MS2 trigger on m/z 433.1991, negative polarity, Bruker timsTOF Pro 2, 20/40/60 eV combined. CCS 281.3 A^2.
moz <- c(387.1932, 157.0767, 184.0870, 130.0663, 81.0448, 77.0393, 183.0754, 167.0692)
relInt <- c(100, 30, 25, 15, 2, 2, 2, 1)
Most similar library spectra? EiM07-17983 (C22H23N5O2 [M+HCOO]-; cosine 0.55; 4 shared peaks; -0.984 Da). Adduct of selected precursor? [M+HCOO]-. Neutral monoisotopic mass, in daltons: 388.2012. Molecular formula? C22H24N6O. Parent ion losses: CH2O2 (formic acid from the adduct) to 387.1932. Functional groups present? urea; benzene ring; pyridine; piperidine; pyrazole. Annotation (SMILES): O=C(NC1CCN(c2ccccn2)CC1)N1Cc2cnn(-c3ccccc3)c2C1.
